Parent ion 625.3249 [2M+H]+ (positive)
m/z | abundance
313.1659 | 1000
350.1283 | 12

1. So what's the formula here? C17H20N4O2
2. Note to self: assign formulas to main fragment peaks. 313.1659 C17H21N4O2+
3. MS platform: Bruker timsTOF Pro 2
4. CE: 20 eV
5. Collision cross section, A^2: 255.9
